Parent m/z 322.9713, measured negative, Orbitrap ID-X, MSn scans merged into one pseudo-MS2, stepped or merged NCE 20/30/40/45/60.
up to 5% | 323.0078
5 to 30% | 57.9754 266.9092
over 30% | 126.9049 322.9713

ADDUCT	[M-H]-
FORMULA	C9H13IN2OS
FRAGMENTS	266.9092 C5H4IN2OS-; 126.9049 I-
RDBE	4
SMILES	CCCCSc1nc(=O)c(I)c(C)[nH]1
